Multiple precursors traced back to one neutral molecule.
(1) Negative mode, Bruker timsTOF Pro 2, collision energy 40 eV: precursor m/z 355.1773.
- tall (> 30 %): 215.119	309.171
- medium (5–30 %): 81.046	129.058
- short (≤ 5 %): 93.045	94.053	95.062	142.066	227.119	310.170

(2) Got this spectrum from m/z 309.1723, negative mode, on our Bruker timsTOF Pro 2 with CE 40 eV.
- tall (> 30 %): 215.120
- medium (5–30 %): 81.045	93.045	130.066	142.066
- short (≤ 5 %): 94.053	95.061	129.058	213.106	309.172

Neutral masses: 310.1791 from 355.1773 as [M+HCOO]-, 310.1796 from 309.1723 as [M-H]-.
Formula	C18H22N4O
Fragments	from the [M+HCOO]- precursor, 309.171 C18H21N4O-, 215.119 C13H15N2O-, 142.066 C10H8N-, 129.058 C9H7N-, 81.046 C4H5N2-
Smiles	c1[nH]c2ccccc2c1CC1COCCN1Cc1c[nH]nc1C
